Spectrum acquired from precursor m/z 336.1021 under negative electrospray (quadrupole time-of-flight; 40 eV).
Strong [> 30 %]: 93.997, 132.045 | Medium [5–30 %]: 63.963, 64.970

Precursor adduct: [M-H]-. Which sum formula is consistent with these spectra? C15H19N3O4S. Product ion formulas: 132.045 C8H6NO-; 93.997 CH4NO2S-; 64.970 HO2S-; 63.963 O2S-. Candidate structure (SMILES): CNS(=O)(=O)C1CCCN(C(=O)c2cc3nc(C)ccc3o2)C1.
